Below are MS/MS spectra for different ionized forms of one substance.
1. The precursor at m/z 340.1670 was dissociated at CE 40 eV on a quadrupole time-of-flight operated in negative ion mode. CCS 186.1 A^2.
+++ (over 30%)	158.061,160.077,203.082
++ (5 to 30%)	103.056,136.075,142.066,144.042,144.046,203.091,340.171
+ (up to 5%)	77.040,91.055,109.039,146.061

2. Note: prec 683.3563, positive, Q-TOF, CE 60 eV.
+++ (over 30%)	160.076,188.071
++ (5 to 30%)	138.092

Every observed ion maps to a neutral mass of 341.1743 from 340.1670 as [M-H]-; 341.1745 from 683.3563 as [2M+H]+.
FORMULA: C19H23N3O3
FRAGMENTS: from the [2M+H]+ precursor, 188.071 C11H10NO2+; 160.076 C10H10NO+; 138.092 C8H12NO+
SMILES: O=C1CC2(NC(=O)CN3CCc4ccccc4C3=O)CCCCC2N1
